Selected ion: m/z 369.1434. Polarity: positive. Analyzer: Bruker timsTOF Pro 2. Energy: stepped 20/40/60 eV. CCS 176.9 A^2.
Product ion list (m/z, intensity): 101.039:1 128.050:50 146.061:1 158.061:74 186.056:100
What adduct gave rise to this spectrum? [M+H]+. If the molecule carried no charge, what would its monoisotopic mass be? 368.1348. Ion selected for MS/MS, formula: C18H20F3N2O3+. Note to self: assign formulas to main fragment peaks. 186.056 C11H8NO2+, 128.050 C9H6N+. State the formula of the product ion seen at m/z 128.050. C9H6N+. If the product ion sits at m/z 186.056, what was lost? C7H12F3NO. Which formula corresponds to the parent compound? C18H19F3N2O3. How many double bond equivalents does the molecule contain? 9. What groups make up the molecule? amide, alcohol, benzene ring, pyridine, trifluoromethyl. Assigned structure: C1(O)(C(F)(F)F)CCCN(C(=O)Cn2ccc3ccccc3c2=O)CC1.
